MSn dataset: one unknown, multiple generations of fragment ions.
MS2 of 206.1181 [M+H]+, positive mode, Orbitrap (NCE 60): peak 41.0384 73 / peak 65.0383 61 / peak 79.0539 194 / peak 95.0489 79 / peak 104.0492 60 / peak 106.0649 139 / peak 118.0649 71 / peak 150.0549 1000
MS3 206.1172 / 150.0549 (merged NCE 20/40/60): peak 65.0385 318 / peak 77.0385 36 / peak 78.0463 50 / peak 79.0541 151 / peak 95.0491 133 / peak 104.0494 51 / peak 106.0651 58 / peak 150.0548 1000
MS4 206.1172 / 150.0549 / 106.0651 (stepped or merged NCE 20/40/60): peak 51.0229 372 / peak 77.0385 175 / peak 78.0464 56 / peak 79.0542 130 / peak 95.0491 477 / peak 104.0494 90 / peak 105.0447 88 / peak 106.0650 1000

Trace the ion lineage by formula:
C12H16NO2+, minus C4H8 gives C8H8NO2+, minus CO2 gives C7H8N+
formula	C12H15NO2
smiles	O=C(O)c1ccc(N2CCCCC2)cc1
